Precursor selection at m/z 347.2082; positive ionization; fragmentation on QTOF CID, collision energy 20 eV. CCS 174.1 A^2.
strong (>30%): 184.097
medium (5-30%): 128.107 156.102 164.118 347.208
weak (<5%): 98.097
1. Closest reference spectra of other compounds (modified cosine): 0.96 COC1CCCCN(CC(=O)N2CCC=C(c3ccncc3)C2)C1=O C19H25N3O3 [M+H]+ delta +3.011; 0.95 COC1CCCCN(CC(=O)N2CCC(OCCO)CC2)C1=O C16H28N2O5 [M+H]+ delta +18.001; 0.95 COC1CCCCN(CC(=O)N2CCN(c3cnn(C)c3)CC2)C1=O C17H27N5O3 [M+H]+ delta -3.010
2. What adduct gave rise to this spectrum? [M+H]+
3. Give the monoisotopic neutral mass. 346.2005
4. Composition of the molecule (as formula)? C18H26N4O3
5. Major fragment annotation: 184.097 C9H14NO3+; 164.118 C9H14N3+; 156.102 C8H14NO2+; 128.107 C7H14NO+
6. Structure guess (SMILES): COC1CCCCN(CC(=O)N2CCN(c3ccccn3)CC2)C1=O
